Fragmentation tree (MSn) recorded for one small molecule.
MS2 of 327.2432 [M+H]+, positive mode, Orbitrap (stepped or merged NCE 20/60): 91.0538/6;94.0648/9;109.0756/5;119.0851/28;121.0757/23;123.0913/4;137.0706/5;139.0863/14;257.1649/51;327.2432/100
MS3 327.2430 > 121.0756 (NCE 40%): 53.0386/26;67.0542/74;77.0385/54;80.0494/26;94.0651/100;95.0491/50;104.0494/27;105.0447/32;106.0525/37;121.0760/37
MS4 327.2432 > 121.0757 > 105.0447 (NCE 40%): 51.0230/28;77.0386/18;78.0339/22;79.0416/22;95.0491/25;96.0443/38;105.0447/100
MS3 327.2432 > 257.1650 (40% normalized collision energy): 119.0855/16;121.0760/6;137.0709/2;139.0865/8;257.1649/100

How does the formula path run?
C21H31N2O+ -(C14H22O)-> C7H9N2+ -(CH4)-> C6H5N2+
C21H31N2O+ -(C5H10)-> C16H21N2O+
Formula	C21H30N2O
Smiles	CCC(CC)Nc1cc(C)nc(Oc2c(C)cc(C)cc2C)c1C
